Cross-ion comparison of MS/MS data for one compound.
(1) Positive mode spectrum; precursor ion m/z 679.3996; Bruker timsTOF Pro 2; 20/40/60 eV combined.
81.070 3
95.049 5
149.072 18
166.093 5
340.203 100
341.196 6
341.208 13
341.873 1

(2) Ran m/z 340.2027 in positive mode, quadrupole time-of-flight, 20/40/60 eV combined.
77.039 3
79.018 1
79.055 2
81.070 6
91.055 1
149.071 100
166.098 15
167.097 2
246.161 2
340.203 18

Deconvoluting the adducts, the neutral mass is 339.1962 from 679.3996 as [2M+H]+; 339.1954 from 340.2027 as [M+H]+.
- Composition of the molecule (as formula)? C20H25N3O2
- Interpreted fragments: from the [2M+H]+ precursor, 340.203 C20H26N3O2+; 149.072 C8H9N2O+; 95.049 C6H7O+; 81.070 C6H9+
- Enter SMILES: O=C(NC1CCC(Oc2ccccc2)CC1)c1cc2n(n1)CCCC2
